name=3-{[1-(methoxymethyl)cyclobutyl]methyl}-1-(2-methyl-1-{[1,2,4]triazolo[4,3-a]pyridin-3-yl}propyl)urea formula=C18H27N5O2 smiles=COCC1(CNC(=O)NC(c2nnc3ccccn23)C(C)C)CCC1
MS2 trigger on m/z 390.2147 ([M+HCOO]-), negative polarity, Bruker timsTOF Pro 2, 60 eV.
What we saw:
n,m/z,Rel. Int.,Annotation
1,118.041,100,C6H4N3-
2,172.040,9,
3,91.029,7,C5H3N2-
4,172.035,2,
